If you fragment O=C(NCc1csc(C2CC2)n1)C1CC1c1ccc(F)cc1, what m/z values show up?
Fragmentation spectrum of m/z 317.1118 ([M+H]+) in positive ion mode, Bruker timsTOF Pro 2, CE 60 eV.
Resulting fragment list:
68.050:3.2 (C4H6N+)
70.995:21.6
75.024:3.0
83.029:2.7
89.039:2.0 (C7H5+)
99.023:5.8 (C8H3+)
109.046:38.5 (C7H6F+)
115.055:66.3
125.039:37.7
133.046:32.7 (C9H6F+)
135.061:25.2 (C9H8F+)
138.038:13.0
145.045:100.0 (C10H6F+)
162.048:4.2 (C10H7FO+)
163.056:2.3 (C10H8FO+)
173.052:4.5
